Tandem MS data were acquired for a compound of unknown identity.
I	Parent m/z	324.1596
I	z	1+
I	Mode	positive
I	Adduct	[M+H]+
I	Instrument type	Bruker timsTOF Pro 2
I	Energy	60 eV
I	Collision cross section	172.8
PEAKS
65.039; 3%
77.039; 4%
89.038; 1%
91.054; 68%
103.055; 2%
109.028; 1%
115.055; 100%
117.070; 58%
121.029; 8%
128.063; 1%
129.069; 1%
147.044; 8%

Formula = C20H21NO3
Groups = amide; benzene ring
Smiles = N(C)(CC1COc2ccccc2O1)C(=O)C1(c2ccccc2)CC1
